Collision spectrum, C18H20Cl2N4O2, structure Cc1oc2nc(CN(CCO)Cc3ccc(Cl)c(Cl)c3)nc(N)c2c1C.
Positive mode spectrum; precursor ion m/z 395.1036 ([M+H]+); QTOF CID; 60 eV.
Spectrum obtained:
ProductMz: 107.061; 123.000; 135.056; 147.056; 149.072; 158.977; 176.083; 192.077
Height: 0.079; 0.147; 0.215; 0.062; 0.302; 1.000; 0.384; 0.056
assignment: -; C7H4Cl+; -; C8H7N2O+; C8H9N2O+; C7H5Cl2+; -; -
